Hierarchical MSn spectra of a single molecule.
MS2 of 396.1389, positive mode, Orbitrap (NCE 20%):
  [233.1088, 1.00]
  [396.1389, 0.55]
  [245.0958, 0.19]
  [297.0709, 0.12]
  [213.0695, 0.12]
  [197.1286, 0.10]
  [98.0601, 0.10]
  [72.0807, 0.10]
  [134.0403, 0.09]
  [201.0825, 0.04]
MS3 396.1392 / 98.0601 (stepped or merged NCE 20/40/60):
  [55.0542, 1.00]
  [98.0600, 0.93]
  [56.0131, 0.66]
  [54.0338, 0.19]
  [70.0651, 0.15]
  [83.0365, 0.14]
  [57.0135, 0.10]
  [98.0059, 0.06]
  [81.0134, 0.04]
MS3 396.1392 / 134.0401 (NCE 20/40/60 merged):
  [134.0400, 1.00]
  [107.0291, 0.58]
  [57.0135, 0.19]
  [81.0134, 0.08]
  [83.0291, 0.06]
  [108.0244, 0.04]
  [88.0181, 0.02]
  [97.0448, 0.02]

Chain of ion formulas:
C18H23FN3O4S+, minus C13H15FN2O3S gives C5H8NO+
C18H23FN3O4S+, minus C10H18N2O4S gives C8H5FN+
Determine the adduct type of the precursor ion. [M+H]+. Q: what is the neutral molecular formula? C18H22FN3O4S. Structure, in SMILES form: COC1CC(C(=O)N2CCCC2)N(S(=O)(=O)Cc2cc(C#N)ccc2F)C1.
